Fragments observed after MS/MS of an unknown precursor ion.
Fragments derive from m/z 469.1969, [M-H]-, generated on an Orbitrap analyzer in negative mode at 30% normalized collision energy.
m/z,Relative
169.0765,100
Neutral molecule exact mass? 470.2042. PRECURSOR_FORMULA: C24H24F3N6O-. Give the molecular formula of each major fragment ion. 169.0765 C11H9N2-. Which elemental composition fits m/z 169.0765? C11H9N2-. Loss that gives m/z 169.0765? C13H15F3N4O. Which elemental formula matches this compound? C24H25F3N6O. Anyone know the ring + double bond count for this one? 14. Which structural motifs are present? urea; pyridine; piperidine; trifluoromethyl. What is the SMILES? O=C(NC1CCN(c2ccc(C(F)(F)F)cn2)CC1)N1CC=C(c2c[nH]c3ncccc23)CC1.
